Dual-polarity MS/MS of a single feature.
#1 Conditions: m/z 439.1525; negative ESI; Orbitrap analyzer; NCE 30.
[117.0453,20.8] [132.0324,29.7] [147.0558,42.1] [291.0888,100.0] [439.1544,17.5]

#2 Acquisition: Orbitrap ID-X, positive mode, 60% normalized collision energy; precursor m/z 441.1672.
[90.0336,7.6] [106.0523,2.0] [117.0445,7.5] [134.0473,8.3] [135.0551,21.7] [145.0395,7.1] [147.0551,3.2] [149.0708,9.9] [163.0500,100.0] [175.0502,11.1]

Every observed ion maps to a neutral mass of 440.1598 from 439.1525 as [M-H]-; 440.1599 from 441.1672 as [M+H]+.
Composition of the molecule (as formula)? C24H20N6O3. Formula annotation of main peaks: from the [M+H]+ precursor, 175.0502 C9H7N2O2+; 163.0500 C8H7N2O2+; 149.0708 C8H9N2O+; 135.0551 C7H7N2O+; 134.0473 C7H6N2O+. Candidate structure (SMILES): COc1ccn2c(C(=O)Nc3ccc(NC(=O)c4cc5ccccn5n4)cc3C)cnc2c1.
